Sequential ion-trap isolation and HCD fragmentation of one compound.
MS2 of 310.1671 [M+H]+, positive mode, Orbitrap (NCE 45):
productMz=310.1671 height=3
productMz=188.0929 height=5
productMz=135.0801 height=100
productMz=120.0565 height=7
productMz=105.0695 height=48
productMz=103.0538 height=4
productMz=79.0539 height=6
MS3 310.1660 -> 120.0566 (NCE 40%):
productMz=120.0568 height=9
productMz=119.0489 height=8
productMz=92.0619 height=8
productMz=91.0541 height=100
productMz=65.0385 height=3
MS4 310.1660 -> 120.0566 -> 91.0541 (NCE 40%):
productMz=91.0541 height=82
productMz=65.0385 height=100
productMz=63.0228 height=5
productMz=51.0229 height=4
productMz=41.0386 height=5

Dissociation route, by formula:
C17H20N5O+ -(C9H12N5)-> C8H8O+ -(CHO)-> C7H7+
Formula	C17H19N5O
Smiles	COc1ccccc1CCNc1cc(-n2cc(C)cn2)ncn1
Name	N-[2-(2-methoxyphenyl)ethyl]-6-(4-methyl-1H-pyrazol-1-yl)pyrimidin-4-amine
